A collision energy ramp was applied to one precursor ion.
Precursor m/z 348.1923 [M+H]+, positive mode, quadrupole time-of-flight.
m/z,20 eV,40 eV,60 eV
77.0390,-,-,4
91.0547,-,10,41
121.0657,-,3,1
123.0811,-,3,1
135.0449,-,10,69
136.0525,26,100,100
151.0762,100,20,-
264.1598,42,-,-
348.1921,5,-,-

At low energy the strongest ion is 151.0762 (C9H11O2+), but at high energy 136.0525 (C6H6N3O+) outgrows it.
{"formula": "C18H25N3O4", "smiles": "COc1cccc(CNC(c2nc(C)no2)C2CCOCC2)c1OC"}
